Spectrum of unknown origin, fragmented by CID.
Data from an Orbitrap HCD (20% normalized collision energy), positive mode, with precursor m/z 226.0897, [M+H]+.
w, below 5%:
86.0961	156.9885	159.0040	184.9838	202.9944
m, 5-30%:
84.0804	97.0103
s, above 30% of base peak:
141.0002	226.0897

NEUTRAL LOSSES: C5H11N (piperidine) to 141.0002
FORMULA: C11H15NO2S
GROUPS: carboxylic acid, tertiary amine, piperidine, thiophene
SMILES: O=C(O)c1ccc(CN2CCCCC2)s1
